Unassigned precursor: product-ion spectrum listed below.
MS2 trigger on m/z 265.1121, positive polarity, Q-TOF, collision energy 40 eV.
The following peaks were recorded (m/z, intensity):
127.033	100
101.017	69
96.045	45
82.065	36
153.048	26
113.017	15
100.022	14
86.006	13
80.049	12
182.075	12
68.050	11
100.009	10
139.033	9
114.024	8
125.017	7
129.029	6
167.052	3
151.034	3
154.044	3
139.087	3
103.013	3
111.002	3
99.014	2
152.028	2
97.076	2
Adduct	[M+H]+
Formula	C12H16N4OS
Smiles	C1CN(c2nccs2)CCN1Cc1cc(C)no1
